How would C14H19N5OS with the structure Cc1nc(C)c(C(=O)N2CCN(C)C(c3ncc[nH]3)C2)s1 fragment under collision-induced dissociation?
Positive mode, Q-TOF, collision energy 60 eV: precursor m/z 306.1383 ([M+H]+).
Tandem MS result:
168.072 2 C8H12N2S+
164.095 4
163.086 2
142.013 3
140.017 50 C6H6NOS+
135.092 4 C8H11N2+
112.022 100 C5H6NS+
98.084 13 C5H10N2+
97.076 14 C5H9N2+
83.060 4 C4H7N2+
82.052 2 C4H6N2+
70.995 40
69.045 8 C3H5N2+
Ion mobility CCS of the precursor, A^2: 169.2
